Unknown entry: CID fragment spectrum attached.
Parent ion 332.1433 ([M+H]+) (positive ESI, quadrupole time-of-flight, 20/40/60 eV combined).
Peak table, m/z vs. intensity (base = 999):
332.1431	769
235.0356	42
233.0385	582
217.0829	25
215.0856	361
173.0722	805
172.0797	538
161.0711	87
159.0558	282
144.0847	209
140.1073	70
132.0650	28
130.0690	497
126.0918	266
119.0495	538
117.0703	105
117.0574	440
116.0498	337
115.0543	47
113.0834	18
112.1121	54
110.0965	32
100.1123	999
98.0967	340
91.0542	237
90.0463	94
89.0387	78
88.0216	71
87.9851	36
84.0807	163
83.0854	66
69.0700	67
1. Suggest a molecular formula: C17H21N3O2S
2. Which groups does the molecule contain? amide; thioether; benzene ring; piperidine
3. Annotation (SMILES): Cc1ccccc1-c1nnc(SCC(=O)N2CCC(C)CC2)o1
